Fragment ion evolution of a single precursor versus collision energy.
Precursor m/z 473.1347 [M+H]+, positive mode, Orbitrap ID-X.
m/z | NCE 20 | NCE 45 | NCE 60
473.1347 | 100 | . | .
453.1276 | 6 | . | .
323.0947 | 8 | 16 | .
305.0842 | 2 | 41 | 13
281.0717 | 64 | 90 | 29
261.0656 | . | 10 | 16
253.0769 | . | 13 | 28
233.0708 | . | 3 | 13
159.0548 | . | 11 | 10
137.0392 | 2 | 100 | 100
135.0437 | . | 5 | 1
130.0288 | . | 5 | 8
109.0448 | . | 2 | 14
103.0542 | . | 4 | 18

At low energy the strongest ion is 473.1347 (C22H17F4N6O2+), but at high energy 137.0392 (C8H6FO+) outgrows it.
fragments	281.0717 C16H10FN2O2+; 261.0656 C16H9N2O2+; 253.0769 C15H10FN2O+; 233.0708 C15H9N2O+; 159.0548 C9H7N2O+; 137.0392 C8H6FO+; 109.0448 C7H6F+
formula	C22H16F4N6O2
smiles	n1c(C(F)(F)F)nc2n1CCN(C(=O)c1cc(Cc3n[nH]c(=O)c4ccccc34)ccc1F)C2
name	Fluzoparib
